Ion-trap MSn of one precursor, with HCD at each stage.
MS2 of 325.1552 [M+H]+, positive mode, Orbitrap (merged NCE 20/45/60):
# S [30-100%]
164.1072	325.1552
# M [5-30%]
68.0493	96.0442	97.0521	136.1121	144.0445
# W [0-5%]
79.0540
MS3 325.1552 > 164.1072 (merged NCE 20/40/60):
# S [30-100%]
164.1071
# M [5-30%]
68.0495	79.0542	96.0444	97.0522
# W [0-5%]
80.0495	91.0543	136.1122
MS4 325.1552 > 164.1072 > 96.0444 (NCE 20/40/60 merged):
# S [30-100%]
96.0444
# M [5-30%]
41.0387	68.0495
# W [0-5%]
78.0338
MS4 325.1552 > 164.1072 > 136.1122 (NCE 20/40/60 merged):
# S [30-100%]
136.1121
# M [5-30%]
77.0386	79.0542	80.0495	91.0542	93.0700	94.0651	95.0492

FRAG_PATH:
C19H21N2O3+ -(C9H7NO2)-> C10H14NO+ -(C5H8)-> C5H6NO+
C19H21N2O3+ -(C9H7NO2)-> C10H14NO+ -(CO)-> C9H14N+
Which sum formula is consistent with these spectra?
C19H20N2O3
Is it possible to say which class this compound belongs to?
Organoheterocyclic compounds > Indoles and derivatives > Indolecarboxylic acids and derivatives
Annotation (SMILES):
O=C(OC1CC2CC3CC(C1)N2CC3=O)c1c[nH]c2ccccc12
State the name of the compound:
dolasetron
